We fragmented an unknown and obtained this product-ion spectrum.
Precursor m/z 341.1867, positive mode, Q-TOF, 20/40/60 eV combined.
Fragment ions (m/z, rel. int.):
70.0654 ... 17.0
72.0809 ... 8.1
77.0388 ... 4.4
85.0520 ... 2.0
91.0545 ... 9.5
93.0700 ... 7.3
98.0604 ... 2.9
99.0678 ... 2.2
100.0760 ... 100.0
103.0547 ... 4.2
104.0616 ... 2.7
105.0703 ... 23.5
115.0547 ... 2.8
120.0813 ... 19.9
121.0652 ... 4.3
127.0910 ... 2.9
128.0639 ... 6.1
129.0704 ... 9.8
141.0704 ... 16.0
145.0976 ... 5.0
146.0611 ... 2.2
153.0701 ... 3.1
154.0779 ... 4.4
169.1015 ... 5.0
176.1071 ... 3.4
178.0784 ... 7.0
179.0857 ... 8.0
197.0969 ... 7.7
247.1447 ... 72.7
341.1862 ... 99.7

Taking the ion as [M+H]+, the neutral mass is 341.1867 - 1.0073 = 340.1794 Da.
The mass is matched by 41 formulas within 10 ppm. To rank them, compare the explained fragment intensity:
C13H21FN8O2 +6.7 ppm, 96%
C20H24N2O3 +2.1 ppm, 95%
C14H25N6O2P +5.2 ppm, 90%
Tie-break: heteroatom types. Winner C20H24N2O3 (+2.1 ppm, RDBE 10); runner-up C13H21FN8O2 needs more element kinds.
Diagnostic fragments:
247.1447 C14H19N2O2+, loss of C6H6O
120.0813 C8H10N+, loss of C12H15NO3
105.0703 C8H9+, loss of C12H16N2O3
100.0760 C5H10NO+, loss of C15H15NO2; methylene-morpholinium
91.0545 C7H7+, loss of C13H18N2O3; benzyl/tropylium
72.0809 C4H10N+, loss of C16H15NO3
70.0654 C4H8N+, loss of C16H17NO3
So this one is 4-methyl-N-{[2-(phenoxymethyl)phenyl]methyl}morpholine-2-carboxamide, C20H24N2O3, with SMILES c1ccc(COc2ccccc2)c(CNC(=O)C2CN(C)CCO2)c1.
Without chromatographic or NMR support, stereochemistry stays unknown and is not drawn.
